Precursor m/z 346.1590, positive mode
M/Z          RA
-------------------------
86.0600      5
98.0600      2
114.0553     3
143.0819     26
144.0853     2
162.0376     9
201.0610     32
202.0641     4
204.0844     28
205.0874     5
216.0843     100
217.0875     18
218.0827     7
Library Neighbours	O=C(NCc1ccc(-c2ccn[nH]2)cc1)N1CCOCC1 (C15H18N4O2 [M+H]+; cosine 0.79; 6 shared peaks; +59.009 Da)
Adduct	[M+H]+
Neutral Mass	345.1511
Candidate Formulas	C18H23N3O2S (+1.8 ppm), C15H27ClF3NS (+3.6 ppm), C15H27N3O2S2 (-8.0 ppm); 57 CHNOPSFCl formulas within 10 ppm
Formula	C18H23N3O2S
Fragments	216.0843 C13H14NS+; 204.0844 C12H14NS+; 201.0610 C12H11NS+
Smiles	C1C(C(N)=O)OCCN1Cc1cnc(-c2ccc(C(C)C)cc2)s1
Instrument	Bruker timsTOF Pro 2
Collision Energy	40 eV
Ccs	188.3
